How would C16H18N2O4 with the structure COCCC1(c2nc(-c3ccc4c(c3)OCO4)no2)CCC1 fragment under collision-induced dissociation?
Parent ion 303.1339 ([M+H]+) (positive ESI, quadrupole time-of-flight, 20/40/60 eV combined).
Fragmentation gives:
mass	I(rel)
77.039	7
79.055	37
81.070	100
83.086	10
113.097	52
141.092	21
175.051	4
303.134	5
